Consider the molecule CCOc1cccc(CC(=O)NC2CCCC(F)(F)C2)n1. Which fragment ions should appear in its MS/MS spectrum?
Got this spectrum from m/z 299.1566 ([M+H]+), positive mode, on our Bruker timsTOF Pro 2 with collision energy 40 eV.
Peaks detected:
80.0501 37
81.0342 8
93.0705 7
99.0609 10
108.0449 47
135.0558 26
136.0399 10
136.0762 100
Collision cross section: 172.6
